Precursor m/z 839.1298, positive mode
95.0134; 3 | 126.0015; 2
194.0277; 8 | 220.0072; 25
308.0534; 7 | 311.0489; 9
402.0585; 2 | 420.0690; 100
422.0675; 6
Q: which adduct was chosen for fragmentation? [2M+H]+. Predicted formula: C18H17N3O5S2. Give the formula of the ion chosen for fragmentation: C36H35N6O10S4+. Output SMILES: CN(C)S(=O)(=O)c1cccc(NC(=O)c2ccc(NC(=O)c3ccco3)s2)c1. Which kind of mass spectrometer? Bruker timsTOF Pro 2. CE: stepped 20/40/60 eV. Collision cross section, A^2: 267.8.
